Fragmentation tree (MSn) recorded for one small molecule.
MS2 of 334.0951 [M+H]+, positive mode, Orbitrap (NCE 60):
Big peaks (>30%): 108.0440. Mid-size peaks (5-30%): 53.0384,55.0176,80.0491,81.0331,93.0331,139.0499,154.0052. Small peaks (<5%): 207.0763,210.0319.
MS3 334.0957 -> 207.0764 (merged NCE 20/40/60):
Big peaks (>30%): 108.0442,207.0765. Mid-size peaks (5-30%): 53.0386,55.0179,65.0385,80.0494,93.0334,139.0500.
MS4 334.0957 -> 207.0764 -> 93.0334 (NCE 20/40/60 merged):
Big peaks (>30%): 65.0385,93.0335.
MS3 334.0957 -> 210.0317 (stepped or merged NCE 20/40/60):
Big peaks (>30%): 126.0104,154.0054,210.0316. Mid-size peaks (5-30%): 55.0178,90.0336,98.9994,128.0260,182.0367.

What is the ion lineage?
C16H17ClN3O3+ -(C6H6ClN)-> C10H11N2O3+ -(C4H6N2O2)-> C6H5O+
C16H17ClN3O3+ -(C6H8N2O)-> C10H9ClNO2+
Based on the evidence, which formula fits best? C16H16ClN3O3
SMILES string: CC(=NNC(=O)CCC(=O)Nc1ccccc1Cl)c1ccco1
